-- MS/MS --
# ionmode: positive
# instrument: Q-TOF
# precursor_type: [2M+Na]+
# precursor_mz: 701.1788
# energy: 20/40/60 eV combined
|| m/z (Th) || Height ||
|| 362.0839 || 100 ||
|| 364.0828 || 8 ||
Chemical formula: C16H18FNO4S
